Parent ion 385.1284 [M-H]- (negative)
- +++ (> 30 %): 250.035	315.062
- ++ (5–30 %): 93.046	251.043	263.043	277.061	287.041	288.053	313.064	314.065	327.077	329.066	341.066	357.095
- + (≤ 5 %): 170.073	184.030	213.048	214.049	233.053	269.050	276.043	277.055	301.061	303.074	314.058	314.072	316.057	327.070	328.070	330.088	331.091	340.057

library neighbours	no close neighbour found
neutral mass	386.1354
formula	C20H17F3N4O
groups	benzene ring; pyrazole; pyrimidine; trifluoromethyl
smiles	O=c1c2ccc(C(F)(F)F)cc2nc2n1CCC2=Cc1ccnn1C1CCC1
instrument	Bruker timsTOF Pro 2
collision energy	60 eV
ccs	195.5
